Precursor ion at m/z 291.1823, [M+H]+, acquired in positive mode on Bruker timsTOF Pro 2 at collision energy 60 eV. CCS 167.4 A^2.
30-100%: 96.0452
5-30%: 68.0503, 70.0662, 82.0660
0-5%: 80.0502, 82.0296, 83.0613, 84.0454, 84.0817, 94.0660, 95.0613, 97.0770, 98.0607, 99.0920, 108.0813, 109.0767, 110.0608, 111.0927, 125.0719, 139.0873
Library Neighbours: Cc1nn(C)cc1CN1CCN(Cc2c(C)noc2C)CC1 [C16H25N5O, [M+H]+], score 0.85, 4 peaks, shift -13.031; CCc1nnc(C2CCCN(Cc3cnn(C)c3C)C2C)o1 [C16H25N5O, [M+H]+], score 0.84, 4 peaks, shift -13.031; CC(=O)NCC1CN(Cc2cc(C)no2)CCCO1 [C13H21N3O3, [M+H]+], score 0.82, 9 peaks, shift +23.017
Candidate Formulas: C8H22N10S (+0.2 ppm), C12H23FN4O3 (-1.4 ppm), C15H22N4O2 (+2.6 ppm), C10H23ClN8 (+5.5 ppm), C12H26N4O2S (-9.0 ppm); 12 CHNOPSFCl formulas within 10 ppm
Formula: C15H22N4O2
Smiles: Cc1cc(CN2CCCN(Cc3cc(C)no3)CC2)on1
